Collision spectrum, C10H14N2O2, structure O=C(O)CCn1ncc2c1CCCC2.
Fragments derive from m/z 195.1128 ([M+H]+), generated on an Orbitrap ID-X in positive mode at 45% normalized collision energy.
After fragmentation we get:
55.0180 (20, C3H3O+), 72.0445 (3), 73.0285 (5, C3H5O2+), 81.0449 (4, C4H5N2+), 123.0921 (100, C7H11N2+), 135.0922 (22, C8H11N2+), 149.1079 (4, C9H13N2+), 177.1032 (3, C10H13N2O+), 195.1137 (7, C10H15N2O2+)
